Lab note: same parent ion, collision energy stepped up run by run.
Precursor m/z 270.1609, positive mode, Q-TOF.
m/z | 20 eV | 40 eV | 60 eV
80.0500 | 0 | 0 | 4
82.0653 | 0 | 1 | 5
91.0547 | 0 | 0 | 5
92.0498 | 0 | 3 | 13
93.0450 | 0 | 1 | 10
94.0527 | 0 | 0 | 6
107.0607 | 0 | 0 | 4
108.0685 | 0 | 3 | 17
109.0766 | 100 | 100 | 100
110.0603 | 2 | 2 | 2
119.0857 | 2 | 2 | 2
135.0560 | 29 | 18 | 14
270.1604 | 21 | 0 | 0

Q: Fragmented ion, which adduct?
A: [M+H]+
Q: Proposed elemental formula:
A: C16H19N3O
Q: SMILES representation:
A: CCc1ccc(CNC(=O)Nc2ccncc2C)cc1
